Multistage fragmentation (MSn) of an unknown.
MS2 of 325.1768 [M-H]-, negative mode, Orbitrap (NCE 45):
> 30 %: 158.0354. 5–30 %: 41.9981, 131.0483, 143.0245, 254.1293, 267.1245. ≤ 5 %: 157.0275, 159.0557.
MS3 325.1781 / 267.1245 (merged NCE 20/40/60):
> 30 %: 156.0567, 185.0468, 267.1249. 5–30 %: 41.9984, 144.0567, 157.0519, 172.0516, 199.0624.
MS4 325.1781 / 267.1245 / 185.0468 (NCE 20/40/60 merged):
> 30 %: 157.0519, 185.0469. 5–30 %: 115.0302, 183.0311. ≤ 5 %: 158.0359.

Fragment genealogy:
C17H21N6O-, minus C2H6N2 gives C15H15N4O-, minus C6H10 gives C9H5N4O-
{"formula": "C17H22N6O", "smiles": "CCn1nnnc1-c1cccc(NC(=O)N2CCC(C3CC3)C2)c1"}
